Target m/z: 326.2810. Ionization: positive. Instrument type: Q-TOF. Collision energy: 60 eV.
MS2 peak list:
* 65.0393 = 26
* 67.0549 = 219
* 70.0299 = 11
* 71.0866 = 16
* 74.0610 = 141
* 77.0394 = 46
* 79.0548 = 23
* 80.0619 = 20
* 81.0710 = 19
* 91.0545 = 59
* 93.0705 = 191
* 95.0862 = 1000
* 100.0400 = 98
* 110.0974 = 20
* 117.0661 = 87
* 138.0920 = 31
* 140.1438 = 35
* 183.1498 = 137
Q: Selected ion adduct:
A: [M+H]+
Q: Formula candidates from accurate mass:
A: C18H35N3O2 (+2.4 ppm), C13H33F2N7 (-8.7 ppm), C23H35N (-9.9 ppm), C16H34F3N3 (+10.0 ppm); 5 CHNOPSFCl formulas within 10 ppm
Q: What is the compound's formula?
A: C18H35N3O2
Q: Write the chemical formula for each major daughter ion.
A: 183.1498 C10H19N2O+, 95.0862 C7H11+, 93.0705 C7H9+, 74.0610 C3H8NO+, 67.0549 C5H7+
Q: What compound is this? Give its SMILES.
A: CCC(C)(C)OC1CN(C(=O)NC2CCC(CN(C)C)CC2)C1
